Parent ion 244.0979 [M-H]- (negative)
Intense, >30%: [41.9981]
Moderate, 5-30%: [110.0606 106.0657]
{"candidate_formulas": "C14H15NO3 (-0.1 ppm), C12H17F2NS (+0.8 ppm), C7H15N7OS (-2.9 ppm), C9H18F3NOS (-3.8 ppm), C11H16FNO4 (-4.7 ppm); 8 CHNOPSFCl formulas within 5 ppm", "formula": "C14H15NO3", "fragments": "110.0606 C6H8NO-, 106.0657 C7H8N-, 41.9981 CNO-", "smiles": "Cc1ccc(NC(=O)C2CC=CC2)cc1C(=O)O", "instrument": "Orbitrap ID-X", "collision_energy": "NCE 60%"}
